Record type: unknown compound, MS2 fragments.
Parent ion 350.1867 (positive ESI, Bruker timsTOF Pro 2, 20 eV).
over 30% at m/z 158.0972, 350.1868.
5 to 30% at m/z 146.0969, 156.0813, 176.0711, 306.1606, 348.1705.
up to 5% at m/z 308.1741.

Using [M+H]+, the arithmetic 350.1867 - 1.0073 gives 349.1794 Da for M.
Of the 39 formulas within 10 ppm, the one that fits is C21H23N3O2 (+1.1 ppm, RDBE 12).
Fragments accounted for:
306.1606 C19H20N3O+, loss of C2H4O
176.0711 C10H10NO2+, loss of C11H14N2
158.0972 C11H12N+, loss of C10H12N2O2
156.0813 C11H10N+, loss of C10H14N2O2
146.0969 C10H12N+, loss of C11H12N2O2
Portions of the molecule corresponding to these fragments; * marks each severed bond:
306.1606 *Nc1cc(C(=O)NCc2cccc(N3CC=CC3)c2)ccc1C
176.0711 *C(=O)c1ccc(C)c(NC(C)=O)c1
158.0972 *Cc1cccc(N2CC=CC2)c1
156.0813 *Cc1cccc(N2CC=CC2)c1
Identified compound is N-{[3-(2,5-dihydro-1H-pyrrol-1-yl)phenyl]methyl}-3-acetamido-4-methylbenzamide; C21H23N3O2; CC(=O)Nc1cc(C(=O)NCc2cccc(N3CC=CC3)c2)ccc1C
